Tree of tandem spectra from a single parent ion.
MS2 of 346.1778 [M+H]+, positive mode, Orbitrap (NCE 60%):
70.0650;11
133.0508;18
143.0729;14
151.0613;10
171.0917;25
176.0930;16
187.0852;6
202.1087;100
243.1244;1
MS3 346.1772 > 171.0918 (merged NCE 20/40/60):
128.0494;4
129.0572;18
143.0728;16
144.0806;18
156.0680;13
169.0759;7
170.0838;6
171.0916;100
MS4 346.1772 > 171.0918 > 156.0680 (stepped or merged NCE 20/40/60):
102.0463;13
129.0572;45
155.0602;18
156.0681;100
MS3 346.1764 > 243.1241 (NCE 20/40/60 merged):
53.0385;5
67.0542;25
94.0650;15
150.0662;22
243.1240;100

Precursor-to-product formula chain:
C19H20N7+ -(C8H9N5)-> C11H11N2+ -(CH3)-> C10H8N2+
formula	C19H19N7
smiles	Cn1cnc2ncnc(N3CCN(c4ccnc5ccccc45)CC3)c21
name	4-[4-(7-methyl-7H-purin-6-yl)piperazin-1-yl]quinoline
